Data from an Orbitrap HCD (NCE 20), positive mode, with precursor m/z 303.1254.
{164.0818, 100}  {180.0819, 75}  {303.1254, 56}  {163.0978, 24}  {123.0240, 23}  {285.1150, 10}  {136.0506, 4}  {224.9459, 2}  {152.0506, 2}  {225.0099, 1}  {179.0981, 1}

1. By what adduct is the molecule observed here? [M+H]+
2. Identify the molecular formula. C15H15FN4O2
3. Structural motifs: amide; benzene ring; aryl fluoride
4. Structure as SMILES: O=C(NCCCNC(=O)c1ccccc1F)c1cnccn1
